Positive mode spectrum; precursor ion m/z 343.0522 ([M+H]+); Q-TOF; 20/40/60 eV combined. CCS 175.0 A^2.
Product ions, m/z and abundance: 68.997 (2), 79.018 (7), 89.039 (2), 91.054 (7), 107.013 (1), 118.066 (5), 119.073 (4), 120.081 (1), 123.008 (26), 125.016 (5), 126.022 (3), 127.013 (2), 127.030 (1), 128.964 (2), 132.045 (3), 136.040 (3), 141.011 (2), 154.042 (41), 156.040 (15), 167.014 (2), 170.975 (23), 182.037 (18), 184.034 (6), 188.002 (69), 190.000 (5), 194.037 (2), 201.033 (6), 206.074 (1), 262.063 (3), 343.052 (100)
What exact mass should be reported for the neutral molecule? 342.0441. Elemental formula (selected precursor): C14H16ClN2O4S+. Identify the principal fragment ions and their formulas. 188.002 C6H6NO4S+, 182.037 C9H9ClNO+, 170.975 C6H3O4S+, 154.042 C8H9ClN+, 79.018 C5H3O+. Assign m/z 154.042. C8H9ClN+. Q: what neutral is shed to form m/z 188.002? C8H10ClN. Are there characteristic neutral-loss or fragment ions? 125.016 = chlorobenzyl. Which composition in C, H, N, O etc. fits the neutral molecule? C14H15ClN2O4S. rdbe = 8. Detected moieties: amide, sulfonamide, benzene ring, furan, aryl chloride. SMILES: Cc1ccc(N(C)C(=O)c2cc(S(N)(=O)=O)c(C)o2)cc1Cl.
